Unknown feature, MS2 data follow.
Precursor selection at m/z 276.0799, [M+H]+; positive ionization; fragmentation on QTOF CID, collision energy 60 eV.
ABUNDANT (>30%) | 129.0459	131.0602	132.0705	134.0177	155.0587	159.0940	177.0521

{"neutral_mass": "275.0728", "precursor_ion": "C13H14N3O2S+", "fragments": "131.0602 C8H7N2+", "formula": "C13H13N3O2S", "rdbe": "9", "groups": "carboxylic acid; pyrazole; thiazole", "smiles": "Cc1sc(C=Cc2cc3n(n2)CCC3)nc1C(=O)O"}
